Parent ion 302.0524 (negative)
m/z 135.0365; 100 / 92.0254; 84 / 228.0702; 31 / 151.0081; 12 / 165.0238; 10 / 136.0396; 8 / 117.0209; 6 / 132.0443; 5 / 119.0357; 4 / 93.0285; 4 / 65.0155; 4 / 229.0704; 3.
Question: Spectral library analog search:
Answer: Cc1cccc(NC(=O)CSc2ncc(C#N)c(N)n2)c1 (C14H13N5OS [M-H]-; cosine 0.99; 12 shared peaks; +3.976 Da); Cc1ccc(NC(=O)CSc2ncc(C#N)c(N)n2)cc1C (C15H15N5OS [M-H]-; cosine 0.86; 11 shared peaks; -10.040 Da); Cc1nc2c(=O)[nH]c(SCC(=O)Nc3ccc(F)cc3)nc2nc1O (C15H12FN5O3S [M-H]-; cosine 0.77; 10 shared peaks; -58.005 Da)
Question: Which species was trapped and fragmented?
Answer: [M-H]-
Question: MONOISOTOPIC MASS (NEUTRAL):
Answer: 303.0590
Question: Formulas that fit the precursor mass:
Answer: C10H11F2N5O2S (-1.6 ppm), C13H10FN5OS (+2.2 ppm), C11H15FN3O2PS (-3.3 ppm), C12H12ClF2N3O2 (+3.5 ppm), C13H7F2N5O2 (+9.6 ppm); 53 CHNOPSFCl formulas within 10 ppm
Question: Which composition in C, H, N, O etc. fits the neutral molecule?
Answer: C13H10FN5OS
Question: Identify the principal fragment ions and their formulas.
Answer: 165.0238 C6H5N4S-, 151.0081 C5H3N4S-, 92.0254 C4H2N3-
Question: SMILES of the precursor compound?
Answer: c1(C#N)cnc(SCC(=O)Nc2ccc(F)cc2)nc1N
Question: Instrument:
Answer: Bruker timsTOF Pro 2
Question: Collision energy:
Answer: 40 eV
Question: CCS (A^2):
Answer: 162.6
